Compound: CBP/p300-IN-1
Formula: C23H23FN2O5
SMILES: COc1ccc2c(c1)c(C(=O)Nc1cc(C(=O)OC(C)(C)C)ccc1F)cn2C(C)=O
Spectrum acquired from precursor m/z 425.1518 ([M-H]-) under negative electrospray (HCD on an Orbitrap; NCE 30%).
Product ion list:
Tall [> 30 %]: 307.0716 [C17H11N2O4-] / 363.1337 [C21H19N2O4-] | Medium [5–30 %]: 292.0486 / 348.1102 [C20H16N2O4-] / 349.0818 [C19H13N2O5-] | Short [≤ 5 %]: 262.0746 [C16H10N2O2-] / 263.0819 [C16H11N2O2-]
